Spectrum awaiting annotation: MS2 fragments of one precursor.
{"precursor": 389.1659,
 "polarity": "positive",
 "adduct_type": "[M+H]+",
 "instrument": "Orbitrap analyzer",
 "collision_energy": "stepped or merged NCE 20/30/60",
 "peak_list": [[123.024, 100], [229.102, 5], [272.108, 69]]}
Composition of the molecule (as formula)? C24H21FN2O2. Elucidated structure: COc1ccc(C(CNC(=O)c2ccccc2F)c2c[nH]c3ccccc23)cc1.
